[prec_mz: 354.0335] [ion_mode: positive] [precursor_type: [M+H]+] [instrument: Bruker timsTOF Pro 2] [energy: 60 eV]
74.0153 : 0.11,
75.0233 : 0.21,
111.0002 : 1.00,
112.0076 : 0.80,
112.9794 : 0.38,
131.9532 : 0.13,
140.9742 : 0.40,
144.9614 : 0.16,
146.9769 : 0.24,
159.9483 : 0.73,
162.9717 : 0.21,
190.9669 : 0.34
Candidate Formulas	C13H17Cl2NO4S (+2.0 ppm), C15H8ClN7S (+3.3 ppm), C12H14ClF2N3OS2 (+7.7 ppm), C9H13Cl2N7O2S (+9.6 ppm); 132 CHNOPSFCl formulas within 10 ppm
Formula	C13H17Cl2NO4S
Precursor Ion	C13H18Cl2NO4S+
Fragments	162.9717 C6H5Cl2O+; 146.9769 C6H5Cl2+; 144.9614 C6H3Cl2+; 111.0002 C6H4Cl+
Groups	alcohol, methoxy, sulfonamide, benzene ring, pyrrolidine, aryl chloride
Smiles	COc1cc(Cl)c(S(=O)(=O)N2CC(C)C(CO)C2)cc1Cl
